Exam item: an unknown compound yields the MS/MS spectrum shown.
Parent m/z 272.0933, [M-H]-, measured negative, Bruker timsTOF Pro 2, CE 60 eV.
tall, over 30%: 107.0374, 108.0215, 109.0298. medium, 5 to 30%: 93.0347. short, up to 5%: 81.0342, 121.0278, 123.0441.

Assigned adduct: [M-H]-. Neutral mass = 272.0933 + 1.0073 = 273.1006 Da.
For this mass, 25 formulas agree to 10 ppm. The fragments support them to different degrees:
C8H15N7O2S -0.8 ppm, 100%
C15H15NO4 +1.7 ppm, 99%
C10H16ClN5O2 +4.8 ppm, 100%
Coverage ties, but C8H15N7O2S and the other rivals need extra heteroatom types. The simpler C15H15NO4 is right (+1.7 ppm; RDBE 9).
Explaining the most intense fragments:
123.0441 C7H7O2-, loss of C8H7NO2
121.0278 C7H5O2-, loss of C8H9NO2
109.0298 C6H5O2-, loss of C9H9NO2
108.0215 C6H4O2-, loss of C9H10NO2
107.0374 C6H5NO-, loss of C9H9O3
93.0347 C6H5O-, loss of C9H9NO3
Fragment-to-structure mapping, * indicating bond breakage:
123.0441 *COc1ccccc1O
121.0278 *COc1ccccc1O
109.0298 *Oc1ccccc1O
108.0215 *Oc1ccccc1O
So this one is 2-(2-hydroxyphenoxy)-N-(2-methoxyphenyl)acetamide, C15H15NO4, with SMILES COc1ccccc1NC(=O)COc1ccccc1O.
